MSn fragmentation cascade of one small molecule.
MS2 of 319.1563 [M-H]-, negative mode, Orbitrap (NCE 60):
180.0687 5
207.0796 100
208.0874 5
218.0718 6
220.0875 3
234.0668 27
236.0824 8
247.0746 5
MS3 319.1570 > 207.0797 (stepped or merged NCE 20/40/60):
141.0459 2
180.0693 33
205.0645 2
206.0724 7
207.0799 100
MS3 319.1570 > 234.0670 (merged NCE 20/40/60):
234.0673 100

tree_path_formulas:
C19H19N4O- -(C6H10NO)-> C13H9N3-
C19H19N4O- -(C5H11N)-> C14H8N3O-
Formula: C19H20N4O
Smiles: CN1CCCC1C(=O)Nc1ccc(-c2nc3ccccc3[nH]2)cc1
